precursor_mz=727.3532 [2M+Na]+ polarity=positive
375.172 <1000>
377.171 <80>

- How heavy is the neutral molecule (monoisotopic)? 352.1821
- Empirical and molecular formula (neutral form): C18H28N2O3S
- Instrument: Bruker timsTOF Pro 2
- Energy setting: 20 eV
- Collision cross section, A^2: 269.7
